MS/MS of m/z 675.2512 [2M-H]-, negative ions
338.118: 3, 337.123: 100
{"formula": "C16H22N2O4S", "rdbe": "7", "instrument": "Bruker timsTOF Pro 2", "collision_energy": "20 eV", "ccs": "260.9"}
